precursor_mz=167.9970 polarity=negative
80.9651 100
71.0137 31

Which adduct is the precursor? [M-H]-. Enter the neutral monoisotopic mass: 169.0045. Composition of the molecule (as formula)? C3H7NO5S. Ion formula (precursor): C3H6NO5S-. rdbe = 1. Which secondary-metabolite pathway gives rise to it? Amino acids and Peptides / Small peptides. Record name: L-Cysteic acid. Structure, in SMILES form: NC(CS(=O)(=O)O)C(=O)O. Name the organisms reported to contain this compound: Homo sapiens. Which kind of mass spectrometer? Orbitrap ID-X. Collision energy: NCE 60.
